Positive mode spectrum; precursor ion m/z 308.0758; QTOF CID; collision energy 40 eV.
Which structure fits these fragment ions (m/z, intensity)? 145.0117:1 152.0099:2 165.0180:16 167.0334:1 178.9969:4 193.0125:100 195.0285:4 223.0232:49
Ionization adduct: [M+H]+. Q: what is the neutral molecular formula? C15H14FNO3S. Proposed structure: COC(=O)c1sc2cccc(F)c2c1CNC(=O)C1CC1. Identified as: methyl 3-[(cyclopropylformamido)methyl]-4-fluoro-1-benzothiophene-2-carboxylate.
